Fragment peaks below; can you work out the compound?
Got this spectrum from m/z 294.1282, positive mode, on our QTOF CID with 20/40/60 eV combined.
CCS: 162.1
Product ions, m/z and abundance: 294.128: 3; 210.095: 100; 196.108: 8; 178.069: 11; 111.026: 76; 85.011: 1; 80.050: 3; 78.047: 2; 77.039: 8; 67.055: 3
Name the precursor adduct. [M+H]+
Chemical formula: C14H19N3O2S
Substructure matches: methoxy, tertiary amine, pyrrolidine, thiophene
Deduced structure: COC1CC(c2nc(C)no2)N(CCc2cccs2)C1
